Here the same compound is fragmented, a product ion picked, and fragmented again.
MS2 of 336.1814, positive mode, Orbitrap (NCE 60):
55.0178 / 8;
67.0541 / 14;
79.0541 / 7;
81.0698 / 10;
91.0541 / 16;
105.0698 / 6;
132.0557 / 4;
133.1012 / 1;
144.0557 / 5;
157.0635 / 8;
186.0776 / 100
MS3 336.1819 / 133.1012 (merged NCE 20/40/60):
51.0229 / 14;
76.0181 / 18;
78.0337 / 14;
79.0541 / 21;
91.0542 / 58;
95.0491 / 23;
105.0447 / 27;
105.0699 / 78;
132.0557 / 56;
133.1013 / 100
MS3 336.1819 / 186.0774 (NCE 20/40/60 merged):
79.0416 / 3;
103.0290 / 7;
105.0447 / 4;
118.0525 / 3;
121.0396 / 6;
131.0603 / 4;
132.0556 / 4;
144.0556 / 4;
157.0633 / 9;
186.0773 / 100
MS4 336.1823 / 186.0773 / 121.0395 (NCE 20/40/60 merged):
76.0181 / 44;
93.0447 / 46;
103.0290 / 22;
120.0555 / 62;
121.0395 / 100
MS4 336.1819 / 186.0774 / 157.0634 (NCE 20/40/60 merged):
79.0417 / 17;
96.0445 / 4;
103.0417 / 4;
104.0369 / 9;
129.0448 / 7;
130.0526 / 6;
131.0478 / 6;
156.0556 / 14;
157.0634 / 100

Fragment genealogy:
C19H22N5O+, minus C10H14O gives C9H8N5+, minus HN2 gives C9H7N3+
- Selected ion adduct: [M+H]+
- Which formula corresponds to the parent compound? C19H21N5O
- Write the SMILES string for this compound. C1(C2CC2c2nc(-c3cccnc3-n3cccn3)no2)CCCCC1
